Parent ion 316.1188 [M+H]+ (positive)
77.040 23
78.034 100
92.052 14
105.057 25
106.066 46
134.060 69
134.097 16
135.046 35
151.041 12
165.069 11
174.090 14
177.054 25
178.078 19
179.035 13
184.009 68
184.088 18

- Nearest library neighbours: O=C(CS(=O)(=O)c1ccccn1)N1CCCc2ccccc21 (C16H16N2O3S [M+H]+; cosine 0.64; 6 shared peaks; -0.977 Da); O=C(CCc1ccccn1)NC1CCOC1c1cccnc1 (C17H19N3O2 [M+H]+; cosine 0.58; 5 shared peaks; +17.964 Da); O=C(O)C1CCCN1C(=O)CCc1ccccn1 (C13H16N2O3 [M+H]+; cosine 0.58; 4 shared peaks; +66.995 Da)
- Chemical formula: C17H17NO5
- Major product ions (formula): 177.054 C10H9O3+; 135.046 C8H7O2+; 134.060 C8H8NO+; 106.066 C7H8N+; 105.057 C7H7N+
- Any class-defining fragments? 77.040 = phenyl
- What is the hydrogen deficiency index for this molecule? 10
- Canonical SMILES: COc1cccc(OCC(=O)NCc2cccc(C(=O)O)c2)c1
- Which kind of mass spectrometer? Bruker timsTOF Pro 2
- CE: 40 eV
- Collision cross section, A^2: 170.8
